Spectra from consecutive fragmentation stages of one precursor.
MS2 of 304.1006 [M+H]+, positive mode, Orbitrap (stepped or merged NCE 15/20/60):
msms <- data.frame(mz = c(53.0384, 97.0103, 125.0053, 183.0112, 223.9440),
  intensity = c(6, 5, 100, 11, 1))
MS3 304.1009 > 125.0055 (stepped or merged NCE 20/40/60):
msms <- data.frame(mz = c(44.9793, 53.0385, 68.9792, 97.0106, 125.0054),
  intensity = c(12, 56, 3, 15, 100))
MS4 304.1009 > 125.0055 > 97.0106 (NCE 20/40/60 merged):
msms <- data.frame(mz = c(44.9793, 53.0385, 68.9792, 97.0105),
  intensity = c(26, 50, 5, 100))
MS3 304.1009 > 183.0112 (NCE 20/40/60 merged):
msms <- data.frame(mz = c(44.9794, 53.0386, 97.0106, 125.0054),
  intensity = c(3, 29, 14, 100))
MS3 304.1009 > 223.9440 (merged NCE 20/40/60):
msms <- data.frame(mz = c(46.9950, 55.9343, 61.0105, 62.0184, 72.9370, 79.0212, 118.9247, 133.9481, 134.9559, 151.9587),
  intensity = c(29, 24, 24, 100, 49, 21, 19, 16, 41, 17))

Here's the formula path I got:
C16H18NO3S+ -(C10H13NO2)-> C6H5OS+ -(CO)-> C5H5S+
C16H18NO3S+ -(C8H11N)-> C8H7O3S+
Molecular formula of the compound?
C16H17NO3S
Q: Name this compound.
[(2-phenylethyl)carbamoyl]methyl 5-methylthiophene-2-carboxylate
Please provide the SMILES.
Cc1ccc(C(=O)OCC(=O)NCCc2ccccc2)s1
